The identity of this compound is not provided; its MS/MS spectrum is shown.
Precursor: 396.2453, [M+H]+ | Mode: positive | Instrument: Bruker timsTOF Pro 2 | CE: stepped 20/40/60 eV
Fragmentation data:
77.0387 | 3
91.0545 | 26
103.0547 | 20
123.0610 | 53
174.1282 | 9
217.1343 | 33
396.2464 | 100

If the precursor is [M+H]+, then M = 396.2453 - 1.0073 = 395.2380 Da.
Got 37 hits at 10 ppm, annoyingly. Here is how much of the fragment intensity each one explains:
C21H31F2N3O2 -1.0 ppm, 100%
C24H30FN3O +1.9 ppm, 100%
C17H27F2N9 +5.8 ppm, 100%
C19H33N5O2S +6.4 ppm, 100%
Fragments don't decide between C24H30FN3O and C17H27F2N9 here. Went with C24H30FN3O (+1.9 ppm, RDBE 11).
Major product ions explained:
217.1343 C13H17N2O+, loss of C11H14FN
174.1282 C12H16N+, loss of C12H15FN2O
123.0610 C8H8F+, loss of C16H23N3O
103.0547 C8H7+, loss of C16H24FN3O
91.0545 C7H7+, loss of C17H24FN3O; benzyl/tropylium
77.0387 C6H5+, loss of C18H26FN3O; phenyl
These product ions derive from CC(c1ccccc1F)N(C(=O)NC1CCN(Cc2ccccc2)CC1)C1CC1, molecular formula C24H30FN3O.
